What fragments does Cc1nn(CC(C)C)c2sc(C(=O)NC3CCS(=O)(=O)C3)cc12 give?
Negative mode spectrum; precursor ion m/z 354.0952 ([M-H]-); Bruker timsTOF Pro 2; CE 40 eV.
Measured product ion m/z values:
193.0808	100	C10H13N2S-
136.0110	13	C6H4N2S-
78.9874	11	CH3O2S-
149.0188	8	C7H5N2S-
96.0463	6	C5H6NO-
63.9634	6	O2S-
94.9837	4
